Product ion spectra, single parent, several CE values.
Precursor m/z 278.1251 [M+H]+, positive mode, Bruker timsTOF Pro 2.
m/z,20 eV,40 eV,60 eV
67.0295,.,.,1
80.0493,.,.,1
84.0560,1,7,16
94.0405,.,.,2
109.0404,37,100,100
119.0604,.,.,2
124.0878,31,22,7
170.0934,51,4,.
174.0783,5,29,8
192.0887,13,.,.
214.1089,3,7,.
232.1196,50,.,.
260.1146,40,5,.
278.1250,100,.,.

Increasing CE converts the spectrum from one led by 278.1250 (C12H16N5O3+) to one led by 109.0404 (C5H5N2O+).
{"formula": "C12H15N5O3", "smiles": "Cc1cc(C(=O)Nc2ccn(C(C)(C)C(=O)O)n2)n[nH]1", "name": "2-methyl-2-[3-(5-methyl-1H-pyrazole-3-amido)-1H-pyrazol-1-yl]propanoic acid"}
